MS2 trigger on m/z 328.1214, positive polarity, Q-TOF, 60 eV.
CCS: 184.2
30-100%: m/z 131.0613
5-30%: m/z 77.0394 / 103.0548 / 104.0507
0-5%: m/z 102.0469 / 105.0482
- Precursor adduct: [M+H]+
- Formulas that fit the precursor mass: C13H15F2N5O3 (-0.5 ppm), C18H18ClN3O (+0.9 ppm), C14H19FN3O3P (-2.1 ppm), C13H24ClFNO3P (-7.7 ppm); 48 CHNOPSFCl formulas within 10 ppm
- Which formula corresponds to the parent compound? C18H18ClN3O
- Which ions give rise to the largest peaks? 131.0613 C8H7N2+, 103.0548 C8H7+, 102.0469 C8H6+, 77.0394 C6H5+
- Which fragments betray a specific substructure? 77.0394 = phenyl
- Name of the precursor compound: 6-{[2-(4-chlorophenyl)morpholin-4-yl]methyl}-1H-indazole
- Assigned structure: Clc1ccc(C2CN(Cc3ccc4cn[nH]c4c3)CCO2)cc1
